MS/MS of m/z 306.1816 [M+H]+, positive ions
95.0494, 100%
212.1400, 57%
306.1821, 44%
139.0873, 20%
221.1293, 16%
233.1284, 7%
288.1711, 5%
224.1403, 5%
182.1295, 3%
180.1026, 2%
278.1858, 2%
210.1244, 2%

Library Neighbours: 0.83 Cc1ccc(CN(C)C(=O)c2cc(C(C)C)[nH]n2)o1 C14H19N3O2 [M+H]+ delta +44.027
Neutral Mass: 305.1739
Formula: C16H23N3O3
Precursor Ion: C16H24N3O3+
Groups: methoxy, secondary amine, furan, pyrazole
Smiles: COCCn1cc(C2OCCC2NCc2ccoc2C)cn1
Name: (2R,3S)-2-[1-(2-methoxyethyl)-1H-pyrazol-4-yl]-N-[(2-methylfuran-3-yl)methyl]oxolan-3-amine
Instrument: Bruker timsTOF Pro 2
Collision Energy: 20 eV
Ccs: 170.8
